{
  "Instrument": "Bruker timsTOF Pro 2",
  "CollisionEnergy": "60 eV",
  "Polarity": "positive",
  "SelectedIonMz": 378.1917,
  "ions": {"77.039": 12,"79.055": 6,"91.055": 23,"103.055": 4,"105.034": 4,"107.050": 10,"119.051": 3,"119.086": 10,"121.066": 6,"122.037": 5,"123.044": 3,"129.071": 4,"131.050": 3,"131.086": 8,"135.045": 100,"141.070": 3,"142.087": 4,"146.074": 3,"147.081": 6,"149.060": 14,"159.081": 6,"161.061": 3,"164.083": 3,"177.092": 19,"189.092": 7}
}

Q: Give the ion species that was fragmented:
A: [M+H]+
Q: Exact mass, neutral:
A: 377.1838
Q: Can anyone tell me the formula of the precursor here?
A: C20H28NO6+
Q: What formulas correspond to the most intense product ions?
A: 177.092 C11H13O2+, 149.060 C9H9O2+, 135.045 C8H7O2+, 91.055 C7H7+, 77.039 C6H5+
Q: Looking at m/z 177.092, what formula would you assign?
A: C11H13O2+
Q: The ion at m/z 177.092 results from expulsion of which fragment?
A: C9H15NO4
Q: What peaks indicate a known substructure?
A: 91.055 = benzyl/tropylium, 77.039 = phenyl
Q: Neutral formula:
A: C20H27NO6
Q: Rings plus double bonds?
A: 8
Q: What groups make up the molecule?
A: carboxylic acid, amide, benzene ring
Q: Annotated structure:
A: CC1(C)Cc2cccc(OCC(=O)N(CCC(=O)O)C3CCOCC3)c2O1
